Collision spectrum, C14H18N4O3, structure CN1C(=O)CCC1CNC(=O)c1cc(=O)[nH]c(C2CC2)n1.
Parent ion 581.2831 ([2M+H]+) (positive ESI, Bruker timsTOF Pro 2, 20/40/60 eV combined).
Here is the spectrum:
291.1458 999
112.0761 156
260.1025 39
218.0932 28
180.0768 27
